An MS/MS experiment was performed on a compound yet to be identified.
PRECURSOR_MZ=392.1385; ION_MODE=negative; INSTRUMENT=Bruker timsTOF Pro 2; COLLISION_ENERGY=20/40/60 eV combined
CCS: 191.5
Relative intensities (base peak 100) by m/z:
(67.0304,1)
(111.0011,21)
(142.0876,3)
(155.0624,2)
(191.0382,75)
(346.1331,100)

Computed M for [M+HCOO]-: 392.1385 - 44.9982 = 347.1403
Candidates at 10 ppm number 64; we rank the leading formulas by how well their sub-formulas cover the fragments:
C18H22ClN3O2 +0.7 ppm, 100%
C17H22N3O3P +1.2 ppm, 100%
C14H15F2N9 -4.5 ppm, 100%
C14H15F2N9 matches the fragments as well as C18H22ClN3O2; still, the formula is C18H22ClN3O2 (+0.7 ppm, RDBE 9).
Reading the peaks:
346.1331 C18H21ClN3O2-, loss of formic acid from the adduct (CH2O2)
191.0382 C10H8ClN2-, loss of C9H15NO4
142.0876 C7H12NO2-, loss of C12H11ClN2O2
111.0011 C6H4Cl-, loss of C13H19N3O4
Annotation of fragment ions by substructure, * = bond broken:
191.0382 *C(c1ccc(Cl)cc1)n1ccnc1
142.0876 *NC(=O)CCC1CCOC1
111.0011 *c1ccc(Cl)cc1
Formula C18H22ClN3O2 - structure O=C(CCC1CCOC1)NCC(c1ccc(Cl)cc1)n1ccnc1.
